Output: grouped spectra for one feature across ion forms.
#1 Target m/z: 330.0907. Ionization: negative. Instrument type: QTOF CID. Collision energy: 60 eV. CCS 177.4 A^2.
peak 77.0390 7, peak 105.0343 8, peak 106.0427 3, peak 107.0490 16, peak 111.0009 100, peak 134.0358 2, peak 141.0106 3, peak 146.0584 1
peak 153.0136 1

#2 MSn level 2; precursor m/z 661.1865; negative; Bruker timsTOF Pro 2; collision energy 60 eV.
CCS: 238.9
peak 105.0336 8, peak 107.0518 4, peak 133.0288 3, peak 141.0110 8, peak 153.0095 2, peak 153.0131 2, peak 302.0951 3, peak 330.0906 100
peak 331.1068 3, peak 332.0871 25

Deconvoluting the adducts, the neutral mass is 331.0980 from 330.0907 as [M-H]-, 331.0969 from 661.1865 as [2M-H]-.
formula: C18H18ClNO3
fragments: from the [2M-H]- precursor, 330.0906 C18H17ClNO3-; 141.0110 C7H6ClO-; 107.0518 C7H7O-; 105.0336 C7H5O-
smiles: O=C(Cc1ccc(O)cc1)N1CCOC(c2ccc(Cl)cc2)C1
